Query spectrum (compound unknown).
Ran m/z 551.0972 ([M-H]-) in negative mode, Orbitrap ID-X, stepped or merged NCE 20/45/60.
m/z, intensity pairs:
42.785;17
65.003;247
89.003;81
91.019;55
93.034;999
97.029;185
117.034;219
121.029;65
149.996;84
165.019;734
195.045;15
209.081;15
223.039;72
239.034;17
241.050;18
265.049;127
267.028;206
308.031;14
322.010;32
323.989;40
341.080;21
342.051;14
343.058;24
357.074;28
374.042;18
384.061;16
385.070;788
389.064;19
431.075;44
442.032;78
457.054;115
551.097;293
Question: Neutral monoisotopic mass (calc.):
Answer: 552.1056
Question: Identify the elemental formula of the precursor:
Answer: C31H19O10-
Question: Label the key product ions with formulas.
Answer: 385.070 C23H13O6-, 267.028 C15H7O5-, 93.034 C6H5O-
Question: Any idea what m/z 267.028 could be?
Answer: C15H7O5-
Question: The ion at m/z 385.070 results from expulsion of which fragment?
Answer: C8H6O4
Question: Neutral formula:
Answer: C31H20O10
Question: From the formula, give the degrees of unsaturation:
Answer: 22
Question: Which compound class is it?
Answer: Flavonoids / Biflavonoids and polyflavonoids
Question: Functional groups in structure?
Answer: phenol; methoxy; benzene ring
Question: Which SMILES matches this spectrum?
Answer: COc1cc(O)c2c(=O)c(-c3c(O)cc(O)c4c(=O)cc(-c5ccc(O)cc5)oc34)c(-c3ccc(O)cc3)oc2c1
